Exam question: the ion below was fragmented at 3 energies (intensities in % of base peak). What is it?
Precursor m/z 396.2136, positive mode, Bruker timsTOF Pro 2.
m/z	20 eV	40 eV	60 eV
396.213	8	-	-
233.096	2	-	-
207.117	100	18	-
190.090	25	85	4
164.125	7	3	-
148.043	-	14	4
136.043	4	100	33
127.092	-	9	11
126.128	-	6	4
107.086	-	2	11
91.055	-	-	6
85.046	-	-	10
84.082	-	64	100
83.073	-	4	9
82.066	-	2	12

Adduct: [M+H]+
Formula: C17H31F2N3O3S
Smiles: CCCS(=O)(=O)N1CCC(NC(=O)NC(C)C2CCC(F)(F)CC2)CC1
Name: 1-[1-(4,4-difluorocyclohexyl)ethyl]-3-[1-(propane-1-sulfonyl)piperidin-4-yl]urea
